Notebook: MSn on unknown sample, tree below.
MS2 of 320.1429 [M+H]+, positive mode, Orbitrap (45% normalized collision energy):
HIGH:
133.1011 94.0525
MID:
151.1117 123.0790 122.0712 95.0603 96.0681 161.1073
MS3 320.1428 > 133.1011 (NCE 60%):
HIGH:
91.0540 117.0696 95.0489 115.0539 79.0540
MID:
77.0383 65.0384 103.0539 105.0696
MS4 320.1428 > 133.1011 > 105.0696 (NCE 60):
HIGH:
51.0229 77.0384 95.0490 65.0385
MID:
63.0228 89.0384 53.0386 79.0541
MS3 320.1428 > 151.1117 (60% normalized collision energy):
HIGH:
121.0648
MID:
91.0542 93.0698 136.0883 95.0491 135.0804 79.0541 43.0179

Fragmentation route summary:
C16H22N3O2S+ -(C6H9N3O2S)-> C10H13+ -(C2H4)-> C8H9+
- Candidate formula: C16H21N3O2S
- SMILES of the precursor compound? Cc1cc(C)c(C)c(S(=O)(=O)N2CCc3nc[nH]c3C2)c1C
- Can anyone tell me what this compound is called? 5-(2,3,5,6-TETRAMETHYLBENZENESULFONYL)-1H,4H,5H,6H,7H-IMIDAZO[4,5-C]PYRIDINE
